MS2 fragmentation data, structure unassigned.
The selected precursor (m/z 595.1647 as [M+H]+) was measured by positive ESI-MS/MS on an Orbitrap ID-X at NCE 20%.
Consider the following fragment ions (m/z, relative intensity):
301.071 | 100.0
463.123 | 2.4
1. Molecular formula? C27H30O15
2. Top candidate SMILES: C1(O)C(OC2C(Oc3cc(O)c4c(=O)cc(-c5ccc(O)c(OC)c5)oc4c3)OC(CO)C(O)C2O)OCC1(O)CO
3. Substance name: 3'-Methoxyapiin
